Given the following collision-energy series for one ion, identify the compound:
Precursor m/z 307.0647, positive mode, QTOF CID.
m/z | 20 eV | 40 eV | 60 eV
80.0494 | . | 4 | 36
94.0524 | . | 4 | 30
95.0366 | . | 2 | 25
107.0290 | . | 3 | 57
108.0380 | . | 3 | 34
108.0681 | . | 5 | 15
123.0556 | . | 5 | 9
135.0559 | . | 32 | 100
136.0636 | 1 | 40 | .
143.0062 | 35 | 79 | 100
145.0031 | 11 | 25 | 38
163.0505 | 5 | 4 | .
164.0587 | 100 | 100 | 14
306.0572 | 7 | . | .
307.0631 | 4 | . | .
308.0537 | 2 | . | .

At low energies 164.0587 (C8H8N2O2+) dominates the spectrum; 135.0559 (C7H7N2O+) does so at high energies.
{"adduct": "[M+H]+", "fragments": "164.0587 C8H8N2O2+, 143.0062 C7H5ClF+, 136.0636 C7H8N2O+, 135.0559 C7H7N2O+, 108.0681 C6H8N2+, 108.0380 C7H5F+, 107.0290 C7H4F+, 94.0524 C5H6N2+", "formula": "C15H12ClFN2O2", "smiles": "c12cc(NCc3ccc(F)c(Cl)c3)ccc1NC(=O)CO2"}
